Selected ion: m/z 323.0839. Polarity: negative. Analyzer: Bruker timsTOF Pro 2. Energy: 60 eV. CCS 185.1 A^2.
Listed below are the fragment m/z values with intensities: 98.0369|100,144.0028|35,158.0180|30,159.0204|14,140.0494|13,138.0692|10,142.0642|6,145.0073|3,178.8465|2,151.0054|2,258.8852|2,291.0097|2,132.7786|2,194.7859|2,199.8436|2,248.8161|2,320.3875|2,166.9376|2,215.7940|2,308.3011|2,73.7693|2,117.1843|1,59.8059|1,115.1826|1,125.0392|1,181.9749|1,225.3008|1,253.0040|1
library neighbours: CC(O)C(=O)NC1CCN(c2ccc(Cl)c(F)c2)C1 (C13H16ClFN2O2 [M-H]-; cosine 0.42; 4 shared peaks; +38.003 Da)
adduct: [M-H]-
candidate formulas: C14H17F4O2P (+2.9 ppm), C13H14ClFN6O (+3.1 ppm), C9H18FN6O2PS (-6.7 ppm), C13H19F2O5P (-8.1 ppm), C9H20F3N2O3PS (+8.5 ppm); 73 CHNOPSFCl formulas within 10 ppm
formula: C13H14ClFN6O
smiles: O=C(Cn1cnnn1)NC1CCN(c2ccc(Cl)c(F)c2)C1
name: N-[1-(4-chloro-3-fluorophenyl)pyrrolidin-3-yl]-2-(1H-1,2,3,4-tetrazol-1-yl)acetamide
